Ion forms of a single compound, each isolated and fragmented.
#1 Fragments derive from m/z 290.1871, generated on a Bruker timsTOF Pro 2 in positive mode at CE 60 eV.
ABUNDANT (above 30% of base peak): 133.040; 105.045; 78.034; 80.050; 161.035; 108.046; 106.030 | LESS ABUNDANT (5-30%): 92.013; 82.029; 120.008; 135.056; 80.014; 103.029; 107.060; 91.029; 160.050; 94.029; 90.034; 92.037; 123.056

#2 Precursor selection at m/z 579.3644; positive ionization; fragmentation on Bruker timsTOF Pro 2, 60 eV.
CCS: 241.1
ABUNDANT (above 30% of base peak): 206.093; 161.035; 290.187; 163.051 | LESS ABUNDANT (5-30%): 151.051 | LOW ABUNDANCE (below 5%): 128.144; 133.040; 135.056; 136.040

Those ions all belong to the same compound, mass 289.1798 from 290.1871 as [M+H]+, 289.1786 from 579.3644 as [2M+H]+.
What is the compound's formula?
C16H23N3O2
Top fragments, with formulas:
from the [M+H]+ precursor, 161.035 C8H5N2O2+, 135.056 C7H7N2O+, 133.040 C7H5N2O+, 105.045 C6H5N2+, 82.029 C4H4NO+
Structure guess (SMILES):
CCC(CC)CN(CC)C(=O)c1cnc2onc(C)c2c1
